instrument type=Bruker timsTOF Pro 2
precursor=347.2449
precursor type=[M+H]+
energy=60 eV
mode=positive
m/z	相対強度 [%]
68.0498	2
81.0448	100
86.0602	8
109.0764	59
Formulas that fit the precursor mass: C19H30N4O2 (+2.2 ppm), C18H35ClN2O2 (-3.1 ppm), C18H34O6 (+6.0 ppm), C12H27FN10O (+6.6 ppm), C16H34N4O2S (-7.6 ppm); 18 CHNOPSFCl formulas within 10 ppm. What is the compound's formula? C19H30N4O2. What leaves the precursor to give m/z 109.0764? C13H22N2O2. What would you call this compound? 1-[(1-ethyl-1H-pyrazol-4-yl)methyl]-4-[(2S,3R)-2-(prop-1-en-2-yl)oxolane-3-carbonyl]-1,4-diazepane. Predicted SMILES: C=C(C)C1OCCC1C(=O)N1CCCN(Cc2cnn(CC)c2)CC1.
